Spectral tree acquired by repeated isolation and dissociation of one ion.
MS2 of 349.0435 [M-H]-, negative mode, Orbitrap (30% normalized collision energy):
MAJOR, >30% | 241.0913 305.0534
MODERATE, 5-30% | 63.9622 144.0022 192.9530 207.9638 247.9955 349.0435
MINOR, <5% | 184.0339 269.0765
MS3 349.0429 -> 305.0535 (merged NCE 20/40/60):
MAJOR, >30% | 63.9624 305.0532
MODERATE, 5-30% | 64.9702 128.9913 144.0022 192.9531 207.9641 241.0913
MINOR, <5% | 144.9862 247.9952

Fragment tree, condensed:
C13H15ClFN2O4S- -(CO2)-> C12H15ClFN2O2S-
1. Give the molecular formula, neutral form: C13H16ClFN2O4S
2. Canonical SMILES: Clc1cc(F)cc(S(=O)(=O)NC2CCN(CC(=O)O)CC2)c1
